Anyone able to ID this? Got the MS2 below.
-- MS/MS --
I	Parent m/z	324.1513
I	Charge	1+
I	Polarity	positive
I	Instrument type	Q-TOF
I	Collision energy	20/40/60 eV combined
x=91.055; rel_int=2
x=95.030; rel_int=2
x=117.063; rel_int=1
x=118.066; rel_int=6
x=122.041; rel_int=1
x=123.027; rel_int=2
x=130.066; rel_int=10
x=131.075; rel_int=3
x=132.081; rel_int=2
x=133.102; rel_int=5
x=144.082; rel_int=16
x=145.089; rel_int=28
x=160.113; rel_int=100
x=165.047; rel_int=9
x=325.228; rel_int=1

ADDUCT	[M+H]+
FORMULA	C19H18FN3O
GROUPS	aniline nitrogen; benzene ring; aryl fluoride
SMILES	c1cc(F)ccc1-c1nnc(CNc2cccc3c2CCCC3)o1
NAME	N-{[5-(4-fluorophenyl)-1,3,4-oxadiazol-2-yl]methyl}-5,6,7,8-tetrahydronaphthalen-1-amine
